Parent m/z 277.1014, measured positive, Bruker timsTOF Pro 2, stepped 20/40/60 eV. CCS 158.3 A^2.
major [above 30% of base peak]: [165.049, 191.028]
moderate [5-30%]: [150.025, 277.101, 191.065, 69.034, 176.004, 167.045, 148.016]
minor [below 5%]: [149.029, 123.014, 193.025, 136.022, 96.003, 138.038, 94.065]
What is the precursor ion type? [M+H]+. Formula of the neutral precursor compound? C14H16N2O2S. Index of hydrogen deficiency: 8. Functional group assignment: benzene ring, thiazole. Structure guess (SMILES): CC1OCCC1C(=O)N=c1sc2ccccc2n1C.
